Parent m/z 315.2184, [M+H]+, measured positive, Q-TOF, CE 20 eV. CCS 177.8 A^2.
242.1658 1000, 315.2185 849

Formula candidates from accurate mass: C10H28ClFN8 (+0.6 ppm), C18H26N4O (+1.5 ppm), C16H31N2O2P (-3.8 ppm), C17H31ClN2O (-4.4 ppm), C13H26F4N4 (+5.6 ppm); 13 CHNOPSFCl formulas within 10 ppm. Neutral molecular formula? C18H26N4O. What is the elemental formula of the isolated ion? C18H27N4O+. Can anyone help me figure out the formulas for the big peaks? 242.1658 C15H20N3+. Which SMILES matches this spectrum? c1cc(CN2CCCN(C(C)C(=O)N(C)C)CC2)ccc1C#N. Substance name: 2-{4-[(4-cyanophenyl)methyl]-1,4-diazepan-1-yl}-N,N-dimethylpropanamide.
